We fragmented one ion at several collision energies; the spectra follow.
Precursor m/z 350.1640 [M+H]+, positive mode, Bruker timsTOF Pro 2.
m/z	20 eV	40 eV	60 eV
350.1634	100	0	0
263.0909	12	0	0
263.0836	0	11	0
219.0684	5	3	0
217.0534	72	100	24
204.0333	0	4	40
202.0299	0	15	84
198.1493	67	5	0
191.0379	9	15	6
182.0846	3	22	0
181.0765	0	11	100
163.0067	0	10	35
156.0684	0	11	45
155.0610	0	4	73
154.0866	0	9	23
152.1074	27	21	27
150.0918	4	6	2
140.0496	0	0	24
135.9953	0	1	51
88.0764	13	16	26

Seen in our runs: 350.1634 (C18H25ClN3O2+) tops the low-energy scan, 181.0765 (C12H9N2+) tops the high-energy scan.
Fragments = 217.0534 C12H10ClN2+; 204.0333 C10H7ClN3+; 198.1493 C11H20NO2+; 191.0379 C10H8ClN2+; 182.0846 C12H10N2+; 181.0765 C12H9N2+; 163.0067 C8H4ClN2+; 156.0684 C10H8N2+
Formula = C18H24ClN3O2
Smiles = CCOC1CC(CNc2ccc(C#N)c(Cl)c2)(N2CCOCC2)C1
